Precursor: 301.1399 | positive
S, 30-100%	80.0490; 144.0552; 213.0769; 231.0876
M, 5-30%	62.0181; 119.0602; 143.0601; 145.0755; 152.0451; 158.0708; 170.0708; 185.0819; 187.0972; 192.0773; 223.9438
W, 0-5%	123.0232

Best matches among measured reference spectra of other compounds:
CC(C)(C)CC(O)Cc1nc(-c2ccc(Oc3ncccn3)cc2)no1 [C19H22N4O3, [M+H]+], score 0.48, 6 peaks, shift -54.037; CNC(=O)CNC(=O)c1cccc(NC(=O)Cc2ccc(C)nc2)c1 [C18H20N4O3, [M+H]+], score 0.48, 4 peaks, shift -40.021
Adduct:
[M+H]+
Candidate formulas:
C19H18F2O (+0.2 ppm), C12H26FO3PS (+0.6 ppm), C9H16F4N6O (+1.5 ppm), C14H16N6O2 (-2.8 ppm), C14H18F6 (+4.5 ppm); 20 CHNOPSFCl formulas within 5 ppm
Elemental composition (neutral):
C14H16N6O2
Product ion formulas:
145.0755 C9H9N2+, 143.0601 C9H7N2+, 80.0490 C5H6N+
Suggested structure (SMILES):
CC1=C(C(=O)OC(C)C)C(c2cccnc2)n2nnnc2N1
Instrument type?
Orbitrap ID-X
CE:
NCE 30
